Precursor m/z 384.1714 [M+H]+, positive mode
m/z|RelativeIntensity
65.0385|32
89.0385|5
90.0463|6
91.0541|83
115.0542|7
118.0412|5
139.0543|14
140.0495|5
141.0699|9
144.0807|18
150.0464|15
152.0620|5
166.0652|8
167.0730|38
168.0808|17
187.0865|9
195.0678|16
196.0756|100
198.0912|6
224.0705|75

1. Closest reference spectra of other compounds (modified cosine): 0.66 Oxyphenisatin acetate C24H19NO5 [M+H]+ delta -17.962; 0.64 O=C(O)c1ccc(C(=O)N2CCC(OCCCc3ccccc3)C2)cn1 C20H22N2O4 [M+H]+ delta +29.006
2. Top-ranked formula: C24H21N3O2
3. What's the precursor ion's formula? C24H22N3O2+
4. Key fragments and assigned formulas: 224.0705 C14H10NO2+; 196.0756 C13H10NO+; 195.0678 C13H9NO+; 187.0865 C11H11N2O+; 168.0808 C12H10N+; 167.0730 C12H9N+; 144.0807 C10H10N+; 91.0541 C7H7+
5. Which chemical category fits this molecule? Indoles
6. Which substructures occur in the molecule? amide; benzene ring; indole; furan
7. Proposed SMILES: O=C(NCCc1c[nH]c2ccccc12)c1cc2occc2n1Cc1ccccc1
8. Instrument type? Orbitrap ID-X, MSn scans merged into one pseudo-MS2
9. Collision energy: stepped or merged NCE 15/20/40/60
